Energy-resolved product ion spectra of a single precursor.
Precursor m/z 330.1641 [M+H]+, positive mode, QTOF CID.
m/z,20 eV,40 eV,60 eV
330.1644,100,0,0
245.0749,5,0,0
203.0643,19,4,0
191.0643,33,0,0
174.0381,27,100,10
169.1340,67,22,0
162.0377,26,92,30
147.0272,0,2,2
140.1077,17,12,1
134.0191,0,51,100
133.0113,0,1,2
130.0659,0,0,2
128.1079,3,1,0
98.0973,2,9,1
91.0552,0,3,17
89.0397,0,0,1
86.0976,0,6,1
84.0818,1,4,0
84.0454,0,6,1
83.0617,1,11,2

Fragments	203.0643 C11H11N2S+; 191.0643 C10H11N2S+; 174.0381 C10H8NS+; 169.1340 C9H17N2O+; 162.0377 C9H8NS+; 140.1077 C8H14NO+; 83.0617 C4H7N2+
Formula	C18H23N3OS
Smiles	O=C(CCNCc1nc(-c2ccccc2)cs1)NC1CCCC1
Name	N-cyclopentyl-3-{[(4-phenyl-1,3-thiazol-2-yl)methyl]amino}propanamide
